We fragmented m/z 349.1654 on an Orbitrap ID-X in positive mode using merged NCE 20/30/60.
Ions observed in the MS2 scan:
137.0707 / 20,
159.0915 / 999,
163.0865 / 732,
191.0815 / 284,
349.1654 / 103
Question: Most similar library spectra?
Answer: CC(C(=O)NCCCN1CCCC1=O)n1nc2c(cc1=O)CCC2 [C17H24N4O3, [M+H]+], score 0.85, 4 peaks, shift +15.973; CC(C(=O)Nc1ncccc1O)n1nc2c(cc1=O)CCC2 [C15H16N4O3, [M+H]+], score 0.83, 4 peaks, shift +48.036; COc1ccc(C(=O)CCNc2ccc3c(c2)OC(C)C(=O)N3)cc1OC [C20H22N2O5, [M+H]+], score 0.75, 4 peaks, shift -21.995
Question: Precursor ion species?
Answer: [M+H]+
Question: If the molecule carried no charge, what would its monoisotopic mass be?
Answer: 348.1586
Question: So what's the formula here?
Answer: C20H20N4O2
Question: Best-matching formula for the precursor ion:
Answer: C20H21N4O2+
Question: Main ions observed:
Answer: 191.0815 C10H11N2O2+, 163.0865 C9H11N2O+, 159.0915 C10H11N2+
Question: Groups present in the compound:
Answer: amide, benzene ring, pyridine
Question: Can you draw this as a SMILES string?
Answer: Cc1cc(NC(=O)C(C)n2nc3c(cc2=O)CCC3)c2ccccc2n1
